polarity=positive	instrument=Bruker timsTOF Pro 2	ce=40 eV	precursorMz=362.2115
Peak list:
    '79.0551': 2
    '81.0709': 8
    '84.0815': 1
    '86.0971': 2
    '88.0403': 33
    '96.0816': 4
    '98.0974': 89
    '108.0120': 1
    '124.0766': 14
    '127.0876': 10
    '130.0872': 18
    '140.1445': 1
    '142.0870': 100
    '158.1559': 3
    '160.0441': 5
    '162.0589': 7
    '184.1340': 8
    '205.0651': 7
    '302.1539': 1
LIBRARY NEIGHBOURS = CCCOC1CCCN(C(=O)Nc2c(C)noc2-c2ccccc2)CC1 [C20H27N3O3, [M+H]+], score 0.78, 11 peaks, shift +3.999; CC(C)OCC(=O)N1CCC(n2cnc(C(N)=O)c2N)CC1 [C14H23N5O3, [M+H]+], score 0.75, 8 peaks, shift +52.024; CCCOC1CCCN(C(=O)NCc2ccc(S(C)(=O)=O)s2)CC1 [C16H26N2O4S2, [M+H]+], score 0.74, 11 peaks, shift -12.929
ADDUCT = [M+H]+
FORMULA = C16H31N3O4S
SMILES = O=C(NCC1CCN(S(C)(=O)=O)C1)N1CCCC(OCCC)CC1
